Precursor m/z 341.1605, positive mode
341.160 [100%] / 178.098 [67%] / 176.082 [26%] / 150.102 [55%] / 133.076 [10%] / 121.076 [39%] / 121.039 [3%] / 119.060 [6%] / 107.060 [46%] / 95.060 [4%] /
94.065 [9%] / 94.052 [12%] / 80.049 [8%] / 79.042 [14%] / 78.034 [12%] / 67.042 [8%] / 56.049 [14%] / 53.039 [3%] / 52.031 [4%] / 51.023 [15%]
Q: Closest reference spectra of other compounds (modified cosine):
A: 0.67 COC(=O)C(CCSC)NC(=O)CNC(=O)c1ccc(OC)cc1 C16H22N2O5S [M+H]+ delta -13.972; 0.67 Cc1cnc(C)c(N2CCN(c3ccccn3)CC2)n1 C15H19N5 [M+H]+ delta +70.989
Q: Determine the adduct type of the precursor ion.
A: [M+H]+
Q: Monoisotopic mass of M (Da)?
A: 340.1535
Q: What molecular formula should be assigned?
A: C18H20N4O3
Q: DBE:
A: 11
Q: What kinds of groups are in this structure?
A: lactam; urea; benzene ring; pyridine; piperazine
Q: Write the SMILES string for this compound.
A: CCOc1ccc(NC(=O)N2CCN(c3cccnc3)C(=O)C2)cc1
Q: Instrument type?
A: Orbitrap ID-X, MSn scans merged into one pseudo-MS2
Q: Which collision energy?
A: stepped or merged NCE 20/40/45/60
